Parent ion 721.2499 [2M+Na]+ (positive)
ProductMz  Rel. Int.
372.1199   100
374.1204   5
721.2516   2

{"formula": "C16H20ClN5O2", "instrument": "Bruker timsTOF Pro 2", "collision_energy": "20 eV", "ccs": "260.8"}
